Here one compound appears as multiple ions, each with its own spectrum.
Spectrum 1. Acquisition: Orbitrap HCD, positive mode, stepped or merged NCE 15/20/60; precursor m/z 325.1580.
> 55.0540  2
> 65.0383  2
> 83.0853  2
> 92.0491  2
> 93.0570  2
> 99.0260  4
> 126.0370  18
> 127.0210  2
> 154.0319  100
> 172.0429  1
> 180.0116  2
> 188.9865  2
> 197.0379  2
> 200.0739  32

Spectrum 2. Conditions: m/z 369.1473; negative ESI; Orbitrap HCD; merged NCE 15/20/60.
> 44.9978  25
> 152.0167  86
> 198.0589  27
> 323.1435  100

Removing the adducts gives 324.1507 from 325.1580 as [M+H]+, 324.1491 from 369.1473 as [M+HCOO]-.
{"formula": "C16H24N2O3S", "fragments": "from the [M+H]+ precursor, 200.0739 C9H14NO2S+, 154.0319 C7H8NOS+, 126.0370 C6H8NS+", "smiles": "CCOC(=O)c1c(NC(=O)NC2CCCCC2)sc(C)c1C"}
